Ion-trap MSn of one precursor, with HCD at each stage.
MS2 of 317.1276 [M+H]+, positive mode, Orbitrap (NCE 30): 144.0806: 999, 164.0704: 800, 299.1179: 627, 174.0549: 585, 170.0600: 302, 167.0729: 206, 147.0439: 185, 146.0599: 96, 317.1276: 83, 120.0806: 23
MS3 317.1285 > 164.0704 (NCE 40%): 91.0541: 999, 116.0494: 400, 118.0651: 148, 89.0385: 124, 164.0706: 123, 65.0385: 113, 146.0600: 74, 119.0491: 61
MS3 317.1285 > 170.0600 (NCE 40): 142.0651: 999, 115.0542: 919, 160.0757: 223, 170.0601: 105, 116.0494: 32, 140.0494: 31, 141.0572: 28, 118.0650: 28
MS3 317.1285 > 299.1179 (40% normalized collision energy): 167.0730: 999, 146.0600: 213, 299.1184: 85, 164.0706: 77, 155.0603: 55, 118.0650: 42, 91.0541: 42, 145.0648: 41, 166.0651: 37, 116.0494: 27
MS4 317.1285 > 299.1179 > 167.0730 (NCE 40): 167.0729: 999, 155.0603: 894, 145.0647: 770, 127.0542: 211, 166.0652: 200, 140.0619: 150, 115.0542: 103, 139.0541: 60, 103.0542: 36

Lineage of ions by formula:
C20H17N2O2+ -(C9H9NO)-> C11H8NO+
C20H17N2O2+ -(H2O)-> C20H15N2O+ -(C8H6NO)-> C12H9N+
Give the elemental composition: C20H16N2O2. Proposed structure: Cc1ccc2onc(CC(=O)Nc3ccc4ccccc4c3)c2c1. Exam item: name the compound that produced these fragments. 2-(5-methyl-1,2-benzisoxazol-3-yl)-N-(2-naphthyl)acetamide.
